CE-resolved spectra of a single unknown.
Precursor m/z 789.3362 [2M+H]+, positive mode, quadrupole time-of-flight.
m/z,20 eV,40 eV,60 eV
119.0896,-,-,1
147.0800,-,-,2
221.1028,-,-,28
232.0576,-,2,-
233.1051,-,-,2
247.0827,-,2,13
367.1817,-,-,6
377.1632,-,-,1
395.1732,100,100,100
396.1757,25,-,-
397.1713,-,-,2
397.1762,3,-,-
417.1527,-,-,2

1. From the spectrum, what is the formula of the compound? C21H22N4O4
2. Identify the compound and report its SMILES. COc1ccc(-c2nnc(NC(=O)C3Cc4cc(C)c(C)cc4O3)[nH]2)c(OC)c1
